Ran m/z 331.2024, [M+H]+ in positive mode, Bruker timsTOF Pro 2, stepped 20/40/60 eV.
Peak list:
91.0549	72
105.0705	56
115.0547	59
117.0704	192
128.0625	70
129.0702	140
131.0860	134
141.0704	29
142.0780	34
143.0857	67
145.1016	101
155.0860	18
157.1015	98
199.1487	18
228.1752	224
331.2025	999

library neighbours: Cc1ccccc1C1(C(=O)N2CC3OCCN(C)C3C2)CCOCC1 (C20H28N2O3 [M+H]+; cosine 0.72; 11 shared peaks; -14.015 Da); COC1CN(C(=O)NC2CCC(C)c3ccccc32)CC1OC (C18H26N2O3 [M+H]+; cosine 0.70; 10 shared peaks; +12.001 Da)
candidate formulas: C12H26N8OS (+0.3 ppm), C16H27FN2O4 (-1.1 ppm), C19H26N2O3 (+2.4 ppm), C13H27N6O2P (+5.5 ppm), C14H26F4N2O2 (+6.3 ppm); 26 CHNOPSFCl formulas within 10 ppm
formula: C19H26N2O3
rdbe: 8
smiles: O=C(O)CNC(=O)CN1CCCC2(CCCCc3ccccc32)C1
